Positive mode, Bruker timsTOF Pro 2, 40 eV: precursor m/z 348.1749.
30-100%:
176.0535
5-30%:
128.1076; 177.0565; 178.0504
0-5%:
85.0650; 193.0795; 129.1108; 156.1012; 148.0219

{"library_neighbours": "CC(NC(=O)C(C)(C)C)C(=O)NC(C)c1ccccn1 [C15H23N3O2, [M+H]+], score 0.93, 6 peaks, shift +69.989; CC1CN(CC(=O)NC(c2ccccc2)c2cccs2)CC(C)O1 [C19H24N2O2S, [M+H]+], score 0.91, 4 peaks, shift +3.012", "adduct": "[M+H]+", "formula": "C18H25N3O2S", "groups": "amide; benzene ring; thiazole", "smiles": "CC(NC(=O)C(C)(C)C)C(=O)NCCCc1nc2ccccc2s1"}
